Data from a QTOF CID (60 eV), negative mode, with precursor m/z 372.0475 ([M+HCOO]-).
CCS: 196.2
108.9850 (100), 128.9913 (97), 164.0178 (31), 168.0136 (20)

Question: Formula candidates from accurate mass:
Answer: C15H15ClFNO2S (-0.9 ppm), C10H12F3N3O4S (-2.3 ppm), C10H18ClN3O3S2 (+4.5 ppm), C14H14ClNO6 (-5.1 ppm), C13H14ClF4NS (+6.5 ppm); 89 CHNOPSFCl formulas within 10 ppm
Question: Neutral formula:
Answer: C15H15ClFNO2S
Question: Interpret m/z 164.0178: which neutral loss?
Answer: C8H10ClFO3
Question: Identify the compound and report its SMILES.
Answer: Cc1ccc(NCc2ccc(Cl)c(F)c2)cc1S(C)(=O)=O
Question: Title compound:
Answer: N-[(4-chloro-3-fluorophenyl)methyl]-3-methanesulfonyl-4-methylaniline
